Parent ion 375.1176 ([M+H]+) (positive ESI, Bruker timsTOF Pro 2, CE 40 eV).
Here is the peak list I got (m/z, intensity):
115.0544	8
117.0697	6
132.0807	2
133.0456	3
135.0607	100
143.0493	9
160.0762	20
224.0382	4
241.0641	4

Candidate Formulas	C19H19FN2O3S (+0.8 ppm), C11H15FN8O6 (+1.2 ppm), C22H15F5 (+2.5 ppm), C16H23FN2O3S2 (-8.3 ppm), C14H17F3N6OS (-8.9 ppm); 135 CHNOPSFCl formulas within 10 ppm
Formula	C19H19FN2O3S
Fragments	160.0762 C10H10NO+, 143.0493 C10H7O+, 135.0607 C9H8F+
Groups	amide, sulfonamide, benzene ring, aryl fluoride
Smiles	NS(=O)(=O)c1cc(C(=O)NC2CCc3cc(F)ccc32)cc2c1CCC2
